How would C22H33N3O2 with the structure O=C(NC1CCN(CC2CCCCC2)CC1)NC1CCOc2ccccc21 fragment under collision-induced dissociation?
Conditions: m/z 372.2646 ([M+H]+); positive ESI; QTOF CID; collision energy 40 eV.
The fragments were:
Mz:98.0973, relInt:27, ann:C6H12N+; Mz:105.0704, relInt:24, ann:C8H9+
Mz:127.0871, relInt:6, ann:C6H11N2O+; Mz:133.0653, relInt:100, ann:C9H9O+
Mz:180.1754, relInt:96, ann:C12H22N+; Mz:197.2019, relInt:19, ann:C12H25N2+
Mz:223.1813, relInt:46, ann:C13H23N2O+; Mz:372.2656, relInt:14, ann:C22H34N3O2+
